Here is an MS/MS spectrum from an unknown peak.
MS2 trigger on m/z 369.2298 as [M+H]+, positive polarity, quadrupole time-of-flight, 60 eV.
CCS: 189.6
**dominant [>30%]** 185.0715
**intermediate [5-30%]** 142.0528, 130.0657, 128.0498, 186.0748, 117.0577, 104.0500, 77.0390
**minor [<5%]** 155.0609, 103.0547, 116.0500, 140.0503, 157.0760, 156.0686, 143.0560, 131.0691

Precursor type [M+H]+; M(neutral) = 369.2298 - 1.0073 = 368.2225 Da.
10 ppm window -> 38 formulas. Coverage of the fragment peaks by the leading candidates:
C21H28N4O2 +3.5 ppm, 94%
C16H29ClN8 +5.8 ppm, 73%
C14H33FN6S2 +9.0 ppm, 57%
Fragments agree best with C21H28N4O2, which has 10 rings plus double bonds and a +3.5 ppm error.
Subformula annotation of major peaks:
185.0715 C11H9N2O+, loss of C10H20N2O
142.0528 C9H6N2+, loss of C12H23N2O2
130.0657 C9H8N+, loss of C12H21N3O2
128.0498 C9H6N+, loss of C12H23N3O2
117.0577 C8H7N+, loss of C13H22N3O2
Structural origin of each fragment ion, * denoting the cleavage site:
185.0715 *C(=O)c1nn(-c2ccccc2)cc1C
142.0528 *c1cn(-c2ccccc2)nc1*
Note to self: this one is Cc1cn(-c2ccccc2)nc1C(=O)N1CCC(C2CC(N)CCO2)CC1, C21H28N4O2.
Alternative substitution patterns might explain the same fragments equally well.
